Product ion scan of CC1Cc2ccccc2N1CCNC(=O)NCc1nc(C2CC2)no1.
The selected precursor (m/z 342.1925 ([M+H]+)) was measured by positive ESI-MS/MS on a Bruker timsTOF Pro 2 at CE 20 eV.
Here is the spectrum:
<mass>99.0555 127.0506 140.0814 160.1124 177.1391 203.1185 209.1041 342.1929</mass>
<relInt>10 3 3 19 53 60 100 97</relInt>
<ann>"C4H7N2O+" "" "C6H10N3O+" "C11H14N+" "C11H17N2+" "C12H15N2O+" "C9H13N4O2+" "C18H24N5O2+"</ann>
Ion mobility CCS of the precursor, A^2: 183.6
